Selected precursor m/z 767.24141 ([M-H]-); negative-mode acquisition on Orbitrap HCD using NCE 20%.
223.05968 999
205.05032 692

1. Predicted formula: C35H44O19
2. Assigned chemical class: Phenylpropanoids and polyketides > Cinnamic acids and derivatives
3. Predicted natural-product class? Shikimates and Phenylpropanoids > Lignans
4. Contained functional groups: ester; phenol; alcohol; methoxy; glycoside; benzene ring
5. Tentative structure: COc1cc(C=CC(=O)OCC2OC(OC3(CO)OC(CO)C(O)C3OC(=O)C=Cc3cc(OC)c(OC)c(OC)c3)C(O)C(O)C2O)cc(OC)c1O
6. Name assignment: Tenuifoliside C
7. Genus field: Polygala
